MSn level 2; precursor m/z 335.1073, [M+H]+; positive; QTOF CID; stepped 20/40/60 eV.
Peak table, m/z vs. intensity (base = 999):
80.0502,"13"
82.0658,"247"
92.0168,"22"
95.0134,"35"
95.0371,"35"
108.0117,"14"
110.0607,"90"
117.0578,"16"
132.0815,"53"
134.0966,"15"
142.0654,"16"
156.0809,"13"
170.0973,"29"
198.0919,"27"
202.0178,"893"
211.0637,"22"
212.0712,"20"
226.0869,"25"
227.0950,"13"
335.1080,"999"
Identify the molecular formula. C16H18N2O4S. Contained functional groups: amide; sulfonamide; benzene ring; furan. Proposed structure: c1(C(=O)N2CCc3cccc(C)c32)coc(S(=O)(=O)N(C)C)c1. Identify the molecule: N,N-dimethyl-4-(7-methyl-2,3-dihydro-1H-indole-1-carbonyl)furan-2-sulfonamide.
